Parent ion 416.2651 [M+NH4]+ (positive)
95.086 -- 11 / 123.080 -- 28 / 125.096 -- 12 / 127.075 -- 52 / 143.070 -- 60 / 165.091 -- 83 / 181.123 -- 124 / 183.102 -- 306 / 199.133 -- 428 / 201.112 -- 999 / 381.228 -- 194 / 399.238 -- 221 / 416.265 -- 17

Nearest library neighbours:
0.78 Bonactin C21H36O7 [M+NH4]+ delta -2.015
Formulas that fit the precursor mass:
C22H38O2S2 (-0.1 ppm), C18H34F3N2O2P (+0.7 ppm), C21H34O7 (+2.1 ppm), C15H35FN6OS2 (+3.8 ppm); 29 CHNOPSFCl formulas within 5 ppm
From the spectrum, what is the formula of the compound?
C21H34O7
Identify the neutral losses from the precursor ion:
H3N (ammonia from the adduct) to 399.238
Class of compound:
Carboxylic acids and derivatives / Dicarboxylic acids and derivatives
Annotation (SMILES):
CCC(CC1CCC(C(C)C(=O)O)O1)OC(=O)C(C)C1CCC(CC(C)=O)O1
Instrument:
Orbitrap ID-X
Energy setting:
NCE 15
